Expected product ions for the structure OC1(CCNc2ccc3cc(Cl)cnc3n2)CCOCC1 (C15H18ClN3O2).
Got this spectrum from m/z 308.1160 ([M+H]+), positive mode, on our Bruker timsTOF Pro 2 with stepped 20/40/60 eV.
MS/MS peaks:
192.0328, 100 C9H7ClN3+; 163.0066, 53 C8H4ClN2+; 290.1056, 49 C15H17ClN3O+; 180.0330, 33 C8H7ClN3+; 308.1161, 26 C15H19ClN3O2+; 81.0702, 7 C6H9+
135.9959, 6; 260.0952, 5 C14H15ClN3+; 79.0547, 4 C6H7+; 77.0392, 3 C6H5+; 165.0218, 3 C8H6ClN2+; 272.0952, 2 C15H15ClN3+
CCS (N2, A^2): 171.4
